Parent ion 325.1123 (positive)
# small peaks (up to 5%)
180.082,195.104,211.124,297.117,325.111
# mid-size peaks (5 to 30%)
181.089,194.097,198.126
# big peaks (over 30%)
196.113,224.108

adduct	[M+H]+
formula	C17H16N4OS
smiles	Cc1ccc2nc3c(c(C(=O)Nc4nncs4)c2c1)CCCC3
name	7-methyl-N-(1,3,4-thiadiazol-2-yl)-1,2,3,4-tetrahydroacridine-9-carboxamide
instrument	Bruker timsTOF Pro 2
collision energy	40 eV
ccs	177.1
